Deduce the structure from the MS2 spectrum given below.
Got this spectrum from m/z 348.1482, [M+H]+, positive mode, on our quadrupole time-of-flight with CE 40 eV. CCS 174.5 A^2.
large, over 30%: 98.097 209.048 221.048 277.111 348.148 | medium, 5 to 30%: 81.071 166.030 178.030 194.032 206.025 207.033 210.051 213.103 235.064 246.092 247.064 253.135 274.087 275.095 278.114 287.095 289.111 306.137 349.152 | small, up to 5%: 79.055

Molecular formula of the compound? C18H22ClN3O2
Report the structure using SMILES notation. Clc1cnc2ccc(OC)cc2c1N1CCCC(CNC(C)=O)C1
